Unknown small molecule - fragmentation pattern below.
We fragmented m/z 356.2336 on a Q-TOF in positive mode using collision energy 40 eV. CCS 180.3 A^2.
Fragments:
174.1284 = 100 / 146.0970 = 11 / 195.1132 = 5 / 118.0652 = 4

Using [M+H]+, the arithmetic 356.2336 - 1.0073 gives 355.2263 Da for M.
Considering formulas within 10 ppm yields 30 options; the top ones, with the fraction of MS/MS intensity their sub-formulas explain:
C14H29N9S -1.0 ppm, 100%
C21H29N3O2 +1.0 ppm, 100%
C17H25N9 +8.5 ppm, 100%
In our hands C21H29N3O2 and C17H25N9 covered the product ions equally; we went with C21H29N3O2 (+1.0 ppm, RDBE 9).
Explaining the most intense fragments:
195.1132 C10H15N2O2+, loss of C11H15N
174.1284 C12H16N+, loss of C9H14N2O2
146.0970 C10H12N+, loss of C11H18N2O2
118.0652 C8H8N+, loss of C13H22N2O2
Compound: CN(Cc1ccccc1N1CCCCC1)C(=O)C1CC(=O)N(C2CC2)C1; Formula: C21H29N3O2
